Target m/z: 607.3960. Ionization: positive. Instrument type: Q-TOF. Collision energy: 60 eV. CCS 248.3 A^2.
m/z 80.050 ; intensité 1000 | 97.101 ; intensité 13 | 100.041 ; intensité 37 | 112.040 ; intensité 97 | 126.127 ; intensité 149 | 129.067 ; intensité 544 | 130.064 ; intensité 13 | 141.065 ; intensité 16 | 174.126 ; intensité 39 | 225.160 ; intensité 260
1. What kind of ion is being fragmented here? [2M+H]+
2. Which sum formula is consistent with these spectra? C17H25N3O2
3. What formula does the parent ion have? C34H51N6O4+
4. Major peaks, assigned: 225.160 C12H21N2O2+, 129.067 C5H9N2O2+, 126.127 C8H16N+, 112.040 C5H6NO2+, 100.041 C4H6NO2+, 80.050 C5H6N+
5. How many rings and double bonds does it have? 7
6. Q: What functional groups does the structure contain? amide, lactam
7. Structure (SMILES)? O=C(NCc1ccc[nH]1)C1CC(=O)N(C2CCCCCC2)C1
